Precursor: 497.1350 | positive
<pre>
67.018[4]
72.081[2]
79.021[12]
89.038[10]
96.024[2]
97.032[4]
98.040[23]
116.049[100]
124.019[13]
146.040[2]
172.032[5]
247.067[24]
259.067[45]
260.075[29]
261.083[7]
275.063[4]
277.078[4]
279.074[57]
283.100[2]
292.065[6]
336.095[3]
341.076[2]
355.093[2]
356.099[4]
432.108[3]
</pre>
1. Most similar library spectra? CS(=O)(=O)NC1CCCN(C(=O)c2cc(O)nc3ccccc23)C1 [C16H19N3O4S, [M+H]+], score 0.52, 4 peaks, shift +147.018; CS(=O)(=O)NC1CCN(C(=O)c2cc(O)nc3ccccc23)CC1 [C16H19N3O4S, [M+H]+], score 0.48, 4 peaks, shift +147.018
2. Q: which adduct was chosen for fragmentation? [M+H]+
3. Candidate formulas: C24H16F4N6O2 (+1.3 ppm), C19H25ClF3N4O4P (+4.7 ppm), C18H34Cl2O9S (-4.7 ppm); 235 CHNOPSFCl formulas within 5 ppm
4. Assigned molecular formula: C24H16F4N6O2
5. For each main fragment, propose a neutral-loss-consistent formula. 172.032 C6H4F2N3O+; 116.049 C8H6N+; 89.038 C7H5+
6. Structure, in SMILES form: Cc1c(NC(=O)c2cc(C(N)=O)nc3cc(F)ccc23)c(C(F)(F)F)nn1Cc1ccc(C#N)cc1
7. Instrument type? Orbitrap ID-X
8. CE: NCE 60%
